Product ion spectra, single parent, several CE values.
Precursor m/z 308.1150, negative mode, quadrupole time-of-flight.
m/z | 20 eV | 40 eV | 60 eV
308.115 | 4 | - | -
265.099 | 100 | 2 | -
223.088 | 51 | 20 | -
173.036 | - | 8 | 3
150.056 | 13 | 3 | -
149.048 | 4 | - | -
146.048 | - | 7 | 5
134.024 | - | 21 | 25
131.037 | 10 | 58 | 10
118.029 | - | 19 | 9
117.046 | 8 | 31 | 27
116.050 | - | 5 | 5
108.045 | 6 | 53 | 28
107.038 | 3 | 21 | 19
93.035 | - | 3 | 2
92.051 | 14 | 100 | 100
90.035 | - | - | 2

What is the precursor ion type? [M-H]-
Top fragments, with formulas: 150.056 C8H8NO2-, 134.024 C7H4NO2-, 118.029 C7H4NO-, 108.045 C6H6NO-, 92.051 C6H6N-
Provide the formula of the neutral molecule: C16H15N5O2
Top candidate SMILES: CC(=O)Nc1ccccc1OCc1nnnn1-c1ccccc1
